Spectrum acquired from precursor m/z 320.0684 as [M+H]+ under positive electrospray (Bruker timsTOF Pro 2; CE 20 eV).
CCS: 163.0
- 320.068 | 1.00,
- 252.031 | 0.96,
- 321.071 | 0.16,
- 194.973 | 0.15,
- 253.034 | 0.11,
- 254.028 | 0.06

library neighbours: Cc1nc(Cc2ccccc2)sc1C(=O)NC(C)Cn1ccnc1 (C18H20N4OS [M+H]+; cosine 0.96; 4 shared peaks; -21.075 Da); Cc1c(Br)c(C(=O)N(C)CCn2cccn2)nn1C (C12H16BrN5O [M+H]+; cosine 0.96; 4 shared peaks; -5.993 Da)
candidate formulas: C12H12F3N3O2S (+2.8 ppm), C9H19ClFN3O2S2 (+6.3 ppm), C10H19Cl2NO6 (+6.8 ppm), C8H15ClFN3O7 (+9.0 ppm), C9H8F3N7O3 (-9.2 ppm); 75 CHNOPSFCl formulas within 10 ppm
formula: C12H12F3N3O2S
name: 3,4,5-trifluoro-N-methyl-N-[2-(1H-pyrazol-1-yl)ethyl]benzene-1-sulfonamide
smiles: Fc1cc(S(=O)(=O)N(C)CCn2cccn2)cc(F)c1F
